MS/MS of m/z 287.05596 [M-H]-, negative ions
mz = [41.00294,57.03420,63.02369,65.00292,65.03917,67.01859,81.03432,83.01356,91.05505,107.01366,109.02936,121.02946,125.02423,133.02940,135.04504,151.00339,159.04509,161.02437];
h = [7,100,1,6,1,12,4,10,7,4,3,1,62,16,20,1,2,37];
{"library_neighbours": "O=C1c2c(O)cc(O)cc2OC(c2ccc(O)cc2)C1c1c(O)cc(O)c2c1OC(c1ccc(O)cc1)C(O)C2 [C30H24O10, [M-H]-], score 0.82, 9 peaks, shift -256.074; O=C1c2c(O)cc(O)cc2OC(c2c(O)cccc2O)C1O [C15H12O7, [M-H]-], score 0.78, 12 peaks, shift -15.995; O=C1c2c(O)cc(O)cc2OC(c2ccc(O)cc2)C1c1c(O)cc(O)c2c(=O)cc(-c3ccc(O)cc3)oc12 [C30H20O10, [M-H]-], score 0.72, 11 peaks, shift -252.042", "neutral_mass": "288.0634", "candidate_formulas": "C15H12O6 (-0.5 ppm), C9H18Cl2N2O4 (-3.9 ppm), C9H21O4PS2 (+4.7 ppm); 30 CHNOPSFCl formulas within 5 ppm", "formula": "C15H12O6", "fragments": "161.02437 C9H5O3-, 125.02423 C6H5O3-, 57.03420 C3H5O-", "np_class": "Shikimates and Phenylpropanoids; Flavonoids; Flavanones", "smiles": "O=C1CC(c2c(O)cccc2O)Oc2cc(O)cc(O)c21", "name": "4H-1-Benzopyran-4-one, 2-(2,6-dihydroxyphenyl)-2,3-dihydro-5,7-dihydroxy-, (2S)-", "instrument": "Orbitrap ID-X", "collision_energy": "60% (normalized)"}
